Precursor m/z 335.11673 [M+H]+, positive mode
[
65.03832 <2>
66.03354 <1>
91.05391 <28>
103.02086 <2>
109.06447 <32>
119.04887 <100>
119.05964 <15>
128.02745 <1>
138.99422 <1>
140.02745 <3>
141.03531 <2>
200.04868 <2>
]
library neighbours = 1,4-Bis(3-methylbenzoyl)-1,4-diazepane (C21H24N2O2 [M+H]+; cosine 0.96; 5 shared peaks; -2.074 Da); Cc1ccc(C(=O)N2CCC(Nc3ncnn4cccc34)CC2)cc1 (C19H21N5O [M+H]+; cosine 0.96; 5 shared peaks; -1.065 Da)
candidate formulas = C14H20ClFN2O4 (-0.3 ppm), C15H18N4O3S (-1.5 ppm), C12H24F2O4S2 (+3.1 ppm), C10H21F2N2O6P (-3.2 ppm); 36 CHNOPSFCl formulas within 5 ppm
formula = C15H18N4O3S
fragments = 140.02745 C5H6N3S+, 119.04887 C8H7O+, 91.05391 C7H7+
smiles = COC(=O)CSc1nnc(CNC(=O)c2cccc(C)c2)n1C
instrument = Orbitrap ID-X
collision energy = NCE 60%
